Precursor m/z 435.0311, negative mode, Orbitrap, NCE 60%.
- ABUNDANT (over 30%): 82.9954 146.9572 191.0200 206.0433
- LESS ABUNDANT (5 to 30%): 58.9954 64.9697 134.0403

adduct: [M-H]-
formula: C19H17FN2O3S3
fragments: 82.9954 C4H3S-, 64.9697 HO2S-
smiles: CSc1cccc(NC(=O)c2sccc2S(=O)(=O)N(C)c2ccc(F)cc2)c1
